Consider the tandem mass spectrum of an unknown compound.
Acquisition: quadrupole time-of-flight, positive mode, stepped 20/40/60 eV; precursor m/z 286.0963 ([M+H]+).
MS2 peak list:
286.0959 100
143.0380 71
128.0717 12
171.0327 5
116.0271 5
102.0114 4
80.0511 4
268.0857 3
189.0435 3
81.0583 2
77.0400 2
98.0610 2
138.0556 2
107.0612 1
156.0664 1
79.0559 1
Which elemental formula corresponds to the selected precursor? C12H17ClN3O3+
Write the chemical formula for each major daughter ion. 171.0327 C7H8ClN2O+, 143.0380 C6H8ClN2+, 128.0717 C6H10NO2+
Proposed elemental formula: C12H16ClN3O3
Putative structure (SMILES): Cc1nn(CC(=O)N2CCC(C(=O)O)C2)c(C)c1Cl
